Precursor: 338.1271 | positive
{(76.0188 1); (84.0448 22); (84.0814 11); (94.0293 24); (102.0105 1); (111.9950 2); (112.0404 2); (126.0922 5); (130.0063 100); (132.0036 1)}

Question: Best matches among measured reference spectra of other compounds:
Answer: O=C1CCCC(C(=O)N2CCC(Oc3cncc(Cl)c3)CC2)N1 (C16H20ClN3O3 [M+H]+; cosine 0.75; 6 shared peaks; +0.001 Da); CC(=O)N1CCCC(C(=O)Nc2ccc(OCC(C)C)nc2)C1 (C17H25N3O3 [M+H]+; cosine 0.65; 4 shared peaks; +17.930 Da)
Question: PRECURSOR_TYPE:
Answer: [M+H]+
Question: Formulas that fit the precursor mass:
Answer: C10H23F3N3O2PS (-0.7 ppm), C16H20ClN3O3 (+1.5 ppm), C12H24ClF3NO2P (+3.8 ppm), C9H22F3N5OS2 (-5.8 ppm), C17H15N5O3 (+6.9 ppm); 61 CHNOPSFCl formulas within 10 ppm
Question: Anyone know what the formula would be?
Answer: C16H20ClN3O3
Question: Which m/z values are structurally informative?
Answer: 84.0814 = tetrahydropyridinium (piperidine type)
Question: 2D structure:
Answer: O=C1CCC(CC(=O)N2CCC(Oc3cncc(Cl)c3)CC2)N1
Question: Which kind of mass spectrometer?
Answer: Bruker timsTOF Pro 2
Question: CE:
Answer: 60 eV
Question: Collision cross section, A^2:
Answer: 170.8
